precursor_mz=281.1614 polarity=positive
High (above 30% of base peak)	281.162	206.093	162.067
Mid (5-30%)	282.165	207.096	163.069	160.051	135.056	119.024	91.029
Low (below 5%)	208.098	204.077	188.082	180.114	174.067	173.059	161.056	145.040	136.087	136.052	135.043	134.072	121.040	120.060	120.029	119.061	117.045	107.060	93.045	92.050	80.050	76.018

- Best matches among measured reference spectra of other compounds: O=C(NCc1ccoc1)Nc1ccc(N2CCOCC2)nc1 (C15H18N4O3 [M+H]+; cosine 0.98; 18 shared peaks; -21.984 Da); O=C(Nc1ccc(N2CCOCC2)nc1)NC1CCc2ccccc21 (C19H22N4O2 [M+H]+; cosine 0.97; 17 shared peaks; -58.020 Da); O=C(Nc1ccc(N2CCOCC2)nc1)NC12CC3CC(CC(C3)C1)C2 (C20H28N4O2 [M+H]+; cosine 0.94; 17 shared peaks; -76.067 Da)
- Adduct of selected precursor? [M+H]+
- Monoisotopic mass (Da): 280.1535
- Neutral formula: C13H20N4O3
- Proposed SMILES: CC(O)CNC(=O)Nc1ccc(N2CCOCC2)nc1
- Instrument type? Bruker timsTOF Pro 2
- Which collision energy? 20/40/60 eV combined
- CCS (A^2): 170.3
